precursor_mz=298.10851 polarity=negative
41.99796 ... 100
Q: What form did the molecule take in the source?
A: [M-H]-
Q: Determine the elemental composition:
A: C17H17NO4
Q: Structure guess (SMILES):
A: O=C(NCC(C(=O)O)c1ccccc1)OCc1ccccc1
Q: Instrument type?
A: Orbitrap ID-X
Q: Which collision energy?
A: NCE 20%
